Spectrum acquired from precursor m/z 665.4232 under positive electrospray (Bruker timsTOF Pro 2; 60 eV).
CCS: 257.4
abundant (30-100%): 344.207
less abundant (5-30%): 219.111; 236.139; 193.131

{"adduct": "[2M+Na]+", "neutral_mass": "321.2165", "formula": "C16H27N5O2", "precursor_ion": "C32H54N10NaO4+", "fragments": "344.207 C16H27N5NaO2+; 219.111 C10H16N2NaO2+; 193.131 C9H18N2NaO+", "rdbe": "6", "groups": "amide, urea, piperidine, pyrazole", "smiles": "CC(NC(=O)NCCC(=O)N1CCCCC1C)c1cnn(C)c1"}
